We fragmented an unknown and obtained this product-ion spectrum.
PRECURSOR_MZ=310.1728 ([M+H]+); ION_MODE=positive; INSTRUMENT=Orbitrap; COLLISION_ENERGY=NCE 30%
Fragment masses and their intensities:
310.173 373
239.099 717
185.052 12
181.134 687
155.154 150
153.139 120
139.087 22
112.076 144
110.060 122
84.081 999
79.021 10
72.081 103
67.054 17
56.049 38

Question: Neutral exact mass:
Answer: 309.1653
Question: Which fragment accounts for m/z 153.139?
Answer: C9H17N2+
Question: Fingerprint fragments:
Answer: 84.081 = tetrahydropyridinium (piperidine type)
Question: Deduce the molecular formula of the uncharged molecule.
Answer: C16H21F2N3O
Question: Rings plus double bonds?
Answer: 7
Question: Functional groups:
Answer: tertiary amine, urea, benzene ring, piperidine, pyrrolidine, aryl fluoride
Question: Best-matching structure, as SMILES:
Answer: O=C(Nc1cc(F)ccc1F)N1CCCC(N2CCCC2)C1
